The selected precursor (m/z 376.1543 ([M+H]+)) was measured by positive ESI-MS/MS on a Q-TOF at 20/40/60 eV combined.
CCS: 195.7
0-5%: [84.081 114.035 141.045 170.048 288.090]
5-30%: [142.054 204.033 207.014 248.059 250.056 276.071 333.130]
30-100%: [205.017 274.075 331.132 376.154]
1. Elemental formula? C18H22ClN5O2
2. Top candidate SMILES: CC(C)(C(N)=O)N1CCN(C(=O)c2ccn(-c3cccc(Cl)c3)n2)CC1
